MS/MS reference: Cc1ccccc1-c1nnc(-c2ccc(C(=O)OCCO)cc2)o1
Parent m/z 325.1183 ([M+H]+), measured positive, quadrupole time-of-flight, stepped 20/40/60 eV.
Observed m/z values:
BEGIN PEAKS
65.0391 <0.040>
91.0549 <0.542> (C7H7+)
118.0658 <0.043>
119.0499 <0.479> (C8H7O+)
121.0291 <0.065> (C7H5O2+)
148.0402 <0.022>
149.0247 <0.186>
193.0504 <0.050>
238.0865 <0.198>
281.0919 <0.111> (C16H13N2O3+)
282.1093 <0.138>
325.1191 <1.000> (C18H17N2O4+)
END PEAKS
